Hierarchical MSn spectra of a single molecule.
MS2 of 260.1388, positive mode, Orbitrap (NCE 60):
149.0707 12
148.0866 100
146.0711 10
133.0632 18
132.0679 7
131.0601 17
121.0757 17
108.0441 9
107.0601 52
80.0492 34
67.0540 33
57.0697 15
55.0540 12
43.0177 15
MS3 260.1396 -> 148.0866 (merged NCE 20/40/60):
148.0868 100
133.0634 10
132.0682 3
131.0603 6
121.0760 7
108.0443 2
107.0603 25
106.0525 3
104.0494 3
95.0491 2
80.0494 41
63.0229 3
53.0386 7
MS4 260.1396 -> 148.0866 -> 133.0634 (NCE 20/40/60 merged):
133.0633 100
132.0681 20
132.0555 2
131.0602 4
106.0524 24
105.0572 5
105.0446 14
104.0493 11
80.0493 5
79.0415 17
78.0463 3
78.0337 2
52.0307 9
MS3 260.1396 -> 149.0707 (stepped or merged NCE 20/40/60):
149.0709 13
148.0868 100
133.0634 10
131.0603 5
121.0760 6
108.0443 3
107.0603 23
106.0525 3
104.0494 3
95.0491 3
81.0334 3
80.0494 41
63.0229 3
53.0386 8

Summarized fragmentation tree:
C14H18N3O2+ -(C6H8O2)-> C8H10N3+ -(CH3)-> C7H7N3+
Q: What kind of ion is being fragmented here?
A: [M+H]+
Q: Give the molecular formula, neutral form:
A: C14H17N3O2
Q: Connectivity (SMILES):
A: Cc1[nH]nc2cc(NC(=O)C3CCOCC3)ccc12
